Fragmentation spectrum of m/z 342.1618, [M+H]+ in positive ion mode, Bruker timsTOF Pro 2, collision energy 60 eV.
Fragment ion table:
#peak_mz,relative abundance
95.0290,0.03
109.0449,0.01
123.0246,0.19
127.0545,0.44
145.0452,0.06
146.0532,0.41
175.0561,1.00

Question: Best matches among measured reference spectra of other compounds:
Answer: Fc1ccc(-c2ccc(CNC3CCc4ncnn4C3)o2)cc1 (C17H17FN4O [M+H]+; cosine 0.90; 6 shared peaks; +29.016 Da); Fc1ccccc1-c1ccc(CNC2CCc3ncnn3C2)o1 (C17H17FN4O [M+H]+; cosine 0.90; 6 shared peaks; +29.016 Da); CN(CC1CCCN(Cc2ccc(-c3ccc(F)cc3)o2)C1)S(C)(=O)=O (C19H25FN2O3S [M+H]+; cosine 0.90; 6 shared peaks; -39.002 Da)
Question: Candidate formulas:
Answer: C19H20FN3O2 (+1.7 ppm), C16H21F2N3O3 (-1.7 ppm), C13H22F3N3O4 (-5.0 ppm), C14H29ClNO4P (+6.6 ppm); 44 CHNOPSFCl formulas within 10 ppm
Question: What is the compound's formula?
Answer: C19H20FN3O2
Question: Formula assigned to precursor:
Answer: C19H21FN3O2+
Question: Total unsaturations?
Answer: 11
Question: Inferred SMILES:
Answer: O=C(CCc1ccc(-c2ccccc2F)o1)NCCCn1ccnc1
Question: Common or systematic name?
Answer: 3-[5-(2-fluorophenyl)furan-2-yl]-N-[3-(1H-imidazol-1-yl)propyl]propanamide
